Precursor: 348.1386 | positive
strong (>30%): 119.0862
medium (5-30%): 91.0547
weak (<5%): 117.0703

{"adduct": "[M+H]+", "formula": "C17H21N3O3S", "fragments": "119.0862 C9H11+; 117.0703 C9H9+; 91.0547 C7H7+", "rdbe": "9", "smiles": "Cc1cccc(C)c1CN(C)C(=O)Nc1cc(S(C)(=O)=O)ccn1", "instrument": "Bruker timsTOF Pro 2", "collision_energy": "40 eV", "ccs": "178.1"}
